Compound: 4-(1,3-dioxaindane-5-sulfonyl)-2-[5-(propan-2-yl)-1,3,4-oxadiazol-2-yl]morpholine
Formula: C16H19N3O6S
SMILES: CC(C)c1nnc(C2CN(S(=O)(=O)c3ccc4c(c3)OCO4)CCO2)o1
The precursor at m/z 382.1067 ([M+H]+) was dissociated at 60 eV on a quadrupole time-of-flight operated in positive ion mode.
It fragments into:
tall (over 30%): [121.029]
medium (5 to 30%): [137.024,65.039,107.014,113.072]
short (up to 5%): [166.099,168.996,139.087]
